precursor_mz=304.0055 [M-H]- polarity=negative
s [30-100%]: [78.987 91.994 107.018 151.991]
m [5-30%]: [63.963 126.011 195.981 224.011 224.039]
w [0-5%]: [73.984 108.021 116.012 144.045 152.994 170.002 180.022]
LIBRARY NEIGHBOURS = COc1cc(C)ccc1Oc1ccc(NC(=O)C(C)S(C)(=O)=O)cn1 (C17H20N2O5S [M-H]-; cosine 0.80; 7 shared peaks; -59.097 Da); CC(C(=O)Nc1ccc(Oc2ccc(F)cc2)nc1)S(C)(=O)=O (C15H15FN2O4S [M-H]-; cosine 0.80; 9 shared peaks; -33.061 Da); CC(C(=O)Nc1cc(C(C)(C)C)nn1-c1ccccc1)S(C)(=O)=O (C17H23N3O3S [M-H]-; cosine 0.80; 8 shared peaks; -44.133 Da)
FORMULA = C11H12ClNO5S
RDBE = 6
SMILES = CC(C(=O)Nc1cc(Cl)cc(C(=O)O)c1)S(C)(=O)=O
NAME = 3-chloro-5-(2-methanesulfonylpropanamido)benzoic acid
INSTRUMENT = Bruker timsTOF Pro 2
COLLISION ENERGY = 40 eV
CCS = 165.9
